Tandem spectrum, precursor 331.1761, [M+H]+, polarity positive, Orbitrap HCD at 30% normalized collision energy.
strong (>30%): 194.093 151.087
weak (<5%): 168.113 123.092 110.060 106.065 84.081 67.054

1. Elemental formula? C17H22N4O3
2. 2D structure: COc1ccc(C)cc1NC(=O)N1CCC(c2cc(N)on2)CC1
3. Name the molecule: 4-(5-AMINO-1,2-OXAZOL-3-YL)-N-(2-METHOXY-5-METHYLPHENYL)PIPERIDINE-1-CARBOXAMIDE
